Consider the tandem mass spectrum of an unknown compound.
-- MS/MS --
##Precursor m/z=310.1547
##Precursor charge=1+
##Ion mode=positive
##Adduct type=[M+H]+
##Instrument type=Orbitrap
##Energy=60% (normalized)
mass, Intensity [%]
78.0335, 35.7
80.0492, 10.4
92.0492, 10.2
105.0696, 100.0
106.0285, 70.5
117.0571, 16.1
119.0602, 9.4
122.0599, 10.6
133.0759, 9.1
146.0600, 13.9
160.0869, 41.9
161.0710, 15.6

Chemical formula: C18H19N3O2
Output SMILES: CC1=NN(C(=O)Cc2ccc(C)cc2)C(O)(c2cccnc2)C1
